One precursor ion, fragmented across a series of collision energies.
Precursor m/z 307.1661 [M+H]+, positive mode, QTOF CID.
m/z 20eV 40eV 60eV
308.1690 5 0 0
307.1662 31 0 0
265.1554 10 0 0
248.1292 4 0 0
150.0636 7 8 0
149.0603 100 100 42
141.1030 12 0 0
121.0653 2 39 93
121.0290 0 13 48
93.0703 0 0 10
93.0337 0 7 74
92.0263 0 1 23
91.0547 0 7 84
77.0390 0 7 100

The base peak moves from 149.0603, C9H9O2+, at the lowest energy to 77.0390, C6H5+, at the highest.
- Label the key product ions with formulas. 149.0603 C9H9O2+, 141.1030 C7H13N2O+, 121.0653 C8H9O+, 121.0290 C7H5O2+, 93.0337 C6H5O+, 92.0263 C6H4O+, 91.0547 C7H7+, 77.0390 C6H5+
- Candidate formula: C16H22N2O4
- 2D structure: CCOc1cccc(C(=O)N2CCOC(CNC(C)=O)C2)c1
